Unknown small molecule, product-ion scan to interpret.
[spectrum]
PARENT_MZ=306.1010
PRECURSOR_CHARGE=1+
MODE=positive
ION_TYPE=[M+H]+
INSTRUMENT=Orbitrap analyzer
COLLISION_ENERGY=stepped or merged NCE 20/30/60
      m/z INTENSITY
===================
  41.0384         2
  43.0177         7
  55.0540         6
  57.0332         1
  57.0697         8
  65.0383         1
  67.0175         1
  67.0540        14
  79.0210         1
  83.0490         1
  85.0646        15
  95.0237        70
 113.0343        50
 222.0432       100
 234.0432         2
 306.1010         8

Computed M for [M+H]+: 306.1010 - 1.0073 = 305.0937
Formula: C15H16ClN3O2, +2.0 ppm, RDBE 9 (one of 25 candidates at 5 ppm).
Which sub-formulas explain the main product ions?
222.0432 C10H9ClN3O+, loss of C5H8O
95.0237 C4H3N2O+, loss of C11H14ClNO
85.0646 C5H9O+, loss of C10H8ClN3O
67.0540 C5H7+, loss of C10H10ClN3O2
57.0697 C4H9+, loss of C11H8ClN3O2; butyl cation
55.0540 C4H7+, loss of C11H10ClN3O2
43.0177 C2H3O+, loss of C13H14ClN3O
Give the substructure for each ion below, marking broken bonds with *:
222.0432 *n1nccc1C(=O)Nc1cccc(Cl)c1
95.0237 *C(=O)c1ccnn1*
85.0646 *C1CCOCC1
Conclusion: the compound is O=C(Nc1cccc(Cl)c1)c1ccnn1C1CCOCC1, formula C15H16ClN3O2.
